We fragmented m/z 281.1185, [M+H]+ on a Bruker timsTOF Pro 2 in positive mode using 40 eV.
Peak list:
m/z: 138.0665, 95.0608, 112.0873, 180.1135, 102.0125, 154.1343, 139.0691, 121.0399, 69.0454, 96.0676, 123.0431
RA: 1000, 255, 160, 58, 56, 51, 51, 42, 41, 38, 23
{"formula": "C11H16N6OS", "smiles": "n1csc(NC(=O)Nc2c(C)nn(C(C)C)c2C)n1"}
